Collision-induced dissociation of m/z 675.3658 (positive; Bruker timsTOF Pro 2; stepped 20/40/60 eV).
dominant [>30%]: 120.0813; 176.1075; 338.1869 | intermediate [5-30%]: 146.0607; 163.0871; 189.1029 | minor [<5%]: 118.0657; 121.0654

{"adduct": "[2M+H]+", "neutral_mass": "337.1790", "formula": "C20H23N3O2", "precursor_ion": "C40H47N6O4+", "fragments": "338.1869 C20H24N3O2+, 189.1029 C11H13N2O+, 176.1075 C11H14NO+, 163.0871 C9H11N2O+, 146.0607 C9H8NO+, 120.0813 C8H10N+", "smiles": "CCC(=O)Nc1ccc(C(C)NC(=O)N2Cc3ccccc3C2)cc1"}
